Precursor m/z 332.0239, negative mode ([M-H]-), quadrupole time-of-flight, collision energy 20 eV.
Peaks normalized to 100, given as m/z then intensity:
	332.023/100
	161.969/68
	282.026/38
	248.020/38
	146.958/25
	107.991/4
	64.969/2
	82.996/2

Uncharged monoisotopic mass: 333.0305. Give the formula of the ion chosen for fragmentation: C13H12F2NO3S2-. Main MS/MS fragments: 282.026 C12H12NO3S2-; 248.020 C9H8F2NO3S-; 161.969 C4H4NO2S2-. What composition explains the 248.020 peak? C9H8F2NO3S-. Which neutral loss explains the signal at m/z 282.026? CF2. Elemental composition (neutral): C13H13F2NO3S2. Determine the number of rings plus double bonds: 7. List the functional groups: sulfonamide; benzene ring; thiophene. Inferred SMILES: Cc1ccc(OC(F)F)c(CNS(=O)(=O)c2ccsc2)c1.
